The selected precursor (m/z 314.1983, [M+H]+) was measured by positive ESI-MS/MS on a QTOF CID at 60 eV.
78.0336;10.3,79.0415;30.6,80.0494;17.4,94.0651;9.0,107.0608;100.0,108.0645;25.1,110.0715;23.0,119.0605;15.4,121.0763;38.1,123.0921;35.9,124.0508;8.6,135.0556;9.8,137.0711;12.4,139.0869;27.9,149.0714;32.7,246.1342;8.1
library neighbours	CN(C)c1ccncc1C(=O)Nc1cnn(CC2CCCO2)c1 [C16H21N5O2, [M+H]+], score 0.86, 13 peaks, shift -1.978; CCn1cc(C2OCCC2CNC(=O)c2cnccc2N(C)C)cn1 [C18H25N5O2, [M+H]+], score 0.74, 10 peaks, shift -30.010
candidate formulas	C17H23N5O (+2.4 ppm), C17H31NS2 (+3.9 ppm), C14H29F2NO2S (+7.4 ppm); 16 CHNOPSFCl formulas within 10 ppm
formula	C17H23N5O
fragments	149.0714 C8H9N2O+; 123.0921 C7H11N2+; 121.0763 C7H9N2+; 119.0605 C7H7N2+; 110.0715 C5H8N3+; 107.0608 C6H7N2+; 80.0494 C5H6N+; 79.0415 C5H5N+
smiles	Cc1c(NC(=O)c2cnccc2N(C)C)cnn1C1CCCC1
name	N-(1-cyclopentyl-5-methyl-1H-pyrazol-4-yl)-4-(dimethylamino)pyridine-3-carboxamide
